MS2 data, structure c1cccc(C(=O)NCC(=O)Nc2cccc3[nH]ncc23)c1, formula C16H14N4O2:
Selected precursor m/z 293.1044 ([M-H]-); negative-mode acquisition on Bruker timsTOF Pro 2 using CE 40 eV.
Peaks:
91.0303: 6% / 103.0429: 2% C7H5N- / 104.0506: 4% C7H6N- / 116.0499: 13% C8H6N- / 131.0490: 2% / 132.0564: 100% C7H6N3- / 160.0400: 4% C9H6NO2-
CCS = 182.0
